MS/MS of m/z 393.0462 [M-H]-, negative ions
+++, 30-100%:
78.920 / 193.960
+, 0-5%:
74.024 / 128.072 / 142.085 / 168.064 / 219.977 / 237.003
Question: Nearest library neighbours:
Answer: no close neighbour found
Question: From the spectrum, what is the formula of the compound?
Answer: C17H19BrN2O4
Question: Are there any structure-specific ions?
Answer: 78.920 = bromide; 74.024 = glycinate
Question: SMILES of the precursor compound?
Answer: C1CC(CC(=O)NC(Cc2c[nH]c3ccc(Br)cc23)C(=O)O)CO1
Question: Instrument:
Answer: Bruker timsTOF Pro 2
Question: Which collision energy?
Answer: 60 eV
Question: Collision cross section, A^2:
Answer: 183.9
